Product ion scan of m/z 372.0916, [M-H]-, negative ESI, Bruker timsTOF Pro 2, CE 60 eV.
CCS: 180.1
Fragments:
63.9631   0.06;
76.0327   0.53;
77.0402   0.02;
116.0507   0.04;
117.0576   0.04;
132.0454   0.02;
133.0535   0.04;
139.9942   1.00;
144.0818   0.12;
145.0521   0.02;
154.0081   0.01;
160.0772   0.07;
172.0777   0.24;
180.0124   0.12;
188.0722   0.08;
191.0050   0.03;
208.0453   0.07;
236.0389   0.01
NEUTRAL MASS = 373.0984
CANDIDATE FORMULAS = C12H19N7O3S2 (-0.5 ppm), C14H18Cl2FN7 (+1.1 ppm), C19H19NO5S (+1.3 ppm), C10H20ClN5O8 (-3.1 ppm); 114 CHNOPSFCl formulas within 10 ppm
FORMULA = C19H19NO5S
NAME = (2R)-1-(4-phenylmethanesulfonylbenzoyl)pyrrolidine-2-carboxylic acid
SMILES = O=C(O)C1CCCN1C(=O)c1ccc(S(=O)(=O)Cc2ccccc2)cc1
